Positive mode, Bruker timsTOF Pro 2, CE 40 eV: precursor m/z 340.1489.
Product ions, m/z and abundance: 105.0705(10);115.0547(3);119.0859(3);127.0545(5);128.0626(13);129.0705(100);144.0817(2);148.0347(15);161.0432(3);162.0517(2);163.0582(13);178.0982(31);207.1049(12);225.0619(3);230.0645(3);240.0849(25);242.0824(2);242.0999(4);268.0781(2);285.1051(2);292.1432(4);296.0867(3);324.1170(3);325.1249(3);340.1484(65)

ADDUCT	[M+H]+
FORMULA	C19H21N3OS
GROUPS	benzene ring, thiazole
SMILES	CCc1n[nH]c(=O)c(-c2nc(-c3cc(C)ccc3C)cs2)c1CC
